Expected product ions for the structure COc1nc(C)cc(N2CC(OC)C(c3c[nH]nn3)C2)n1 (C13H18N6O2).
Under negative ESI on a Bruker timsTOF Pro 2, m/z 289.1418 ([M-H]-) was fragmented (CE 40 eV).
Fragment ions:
81.0463	14
91.0289	5
105.0471	11
106.0411	15
118.0400	17
119.0251	4
123.0435	21
137.0709	8
138.0677	100
143.0590	9
147.0541	5
148.0501	17
148.0554	7
172.0511	36
186.0652	13
187.0751	31
202.0968	42
215.0933	18
229.1095	5
257.1151	60
Ion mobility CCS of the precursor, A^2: 176.7
